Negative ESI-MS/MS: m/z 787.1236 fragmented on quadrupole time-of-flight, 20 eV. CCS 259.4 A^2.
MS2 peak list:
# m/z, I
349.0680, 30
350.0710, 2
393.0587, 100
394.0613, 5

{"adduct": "[2M-H]-", "formula": "C17H18N2O5S2", "fragments": "393.0587 C17H17N2O5S2-"}
